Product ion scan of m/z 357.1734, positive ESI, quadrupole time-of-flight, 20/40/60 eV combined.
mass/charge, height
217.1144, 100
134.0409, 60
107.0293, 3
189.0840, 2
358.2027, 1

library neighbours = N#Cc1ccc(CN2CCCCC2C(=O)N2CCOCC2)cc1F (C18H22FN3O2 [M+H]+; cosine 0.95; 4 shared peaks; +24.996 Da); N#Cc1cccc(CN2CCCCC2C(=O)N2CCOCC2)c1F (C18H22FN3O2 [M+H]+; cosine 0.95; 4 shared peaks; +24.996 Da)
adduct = [M+H]+
neutral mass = 356.1649
formula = C19H21FN4O2
groups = tertiary amine, nitrile, benzene ring, piperidine, aryl fluoride
smiles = N#Cc1ccc(F)c(CN2CCCCC2c2nnc(C3CCCO3)o2)c1
